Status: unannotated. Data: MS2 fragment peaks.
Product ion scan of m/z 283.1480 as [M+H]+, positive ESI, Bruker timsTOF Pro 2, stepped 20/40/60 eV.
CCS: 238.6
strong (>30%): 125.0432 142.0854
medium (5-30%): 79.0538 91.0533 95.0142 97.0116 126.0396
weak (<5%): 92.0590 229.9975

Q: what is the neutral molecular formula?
C14H22N2O2S
Can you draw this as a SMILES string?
C(C)(C)(C)C(=O)NCC(=O)NCc1sccc1CC
Best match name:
N-({[(3-ethylthiophen-2-yl)methyl]carbamoyl}methyl)-2,2-dimethylpropanamide
